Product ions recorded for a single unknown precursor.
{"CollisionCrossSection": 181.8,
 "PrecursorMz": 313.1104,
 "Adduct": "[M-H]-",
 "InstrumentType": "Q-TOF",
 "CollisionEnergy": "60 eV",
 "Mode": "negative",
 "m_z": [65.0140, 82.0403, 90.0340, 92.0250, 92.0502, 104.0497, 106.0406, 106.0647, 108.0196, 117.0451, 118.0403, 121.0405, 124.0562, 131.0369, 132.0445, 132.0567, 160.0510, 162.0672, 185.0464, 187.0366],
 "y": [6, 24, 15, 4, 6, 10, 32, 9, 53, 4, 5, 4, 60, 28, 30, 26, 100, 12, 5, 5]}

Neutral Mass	314.1179
Precursor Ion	C16H14FN4O2-
Fragments	162.0672 C8H8N3O-; 160.0510 C8H6N3O-; 132.0567 C7H6N3-; 132.0445 C8H6NO-; 124.0562 C7H7FN-; 106.0406 C5H4N3-; 104.0497 C7H6N-; 90.0340 C6H4N-
Formula	C16H15FN4O2
Rdbe	11
Groups	amide; benzene ring; pyrazole; pyrimidine; aryl fluoride
Smiles	O=C(Cc1c(C)[nH]c2ccnn2c1=O)Nc1ccc(F)cc1C
